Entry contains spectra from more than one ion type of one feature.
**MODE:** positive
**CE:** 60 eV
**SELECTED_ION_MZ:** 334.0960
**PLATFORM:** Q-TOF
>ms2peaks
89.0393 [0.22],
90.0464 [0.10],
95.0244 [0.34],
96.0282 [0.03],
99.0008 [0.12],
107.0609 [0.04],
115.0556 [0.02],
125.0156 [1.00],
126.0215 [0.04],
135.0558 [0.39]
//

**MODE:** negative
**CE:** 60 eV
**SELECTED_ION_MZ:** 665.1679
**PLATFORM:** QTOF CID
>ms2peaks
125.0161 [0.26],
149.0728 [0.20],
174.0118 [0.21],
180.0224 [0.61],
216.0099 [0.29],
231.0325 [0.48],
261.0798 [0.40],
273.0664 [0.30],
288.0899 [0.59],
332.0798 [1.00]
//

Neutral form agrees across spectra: 333.0887 from 334.0960 as [M+H]+; 333.0876 from 665.1679 as [2M-H]-.
1. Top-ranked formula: C16H16ClN3O3
2. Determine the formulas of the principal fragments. from the [M+H]+ precursor, 135.0558 C7H7N2O+, 125.0156 C7H6Cl+, 107.0609 C6H7N2+, 95.0244 C4H3N2O+, 89.0393 C7H5+
3. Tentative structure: O=C(O)CN(Cc1ccc(Cl)cc1)C(=O)c1cnn(C2CC2)c1
